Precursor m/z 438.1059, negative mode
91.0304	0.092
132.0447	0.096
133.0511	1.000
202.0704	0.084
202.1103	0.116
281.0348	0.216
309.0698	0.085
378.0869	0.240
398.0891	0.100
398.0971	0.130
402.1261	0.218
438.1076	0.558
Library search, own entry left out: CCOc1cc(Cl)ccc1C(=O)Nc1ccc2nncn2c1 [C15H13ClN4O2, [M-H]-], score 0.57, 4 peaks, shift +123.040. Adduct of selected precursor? [M-H]-. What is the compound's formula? C18H17ClF3N7O. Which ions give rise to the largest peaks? 402.1261 C18H15F3N7O-; 378.0869 C18H13ClN7O-; 202.1103 C10H12N5-; 133.0511 C6H5N4-; 91.0304 C5H3N2-. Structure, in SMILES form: Cc1ccnc2nc(C(=O)N3CCCN(c4ncc(C(F)(F)F)cc4Cl)CC3)nn12. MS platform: Bruker timsTOF Pro 2. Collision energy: 40 eV. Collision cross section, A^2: 201.2.
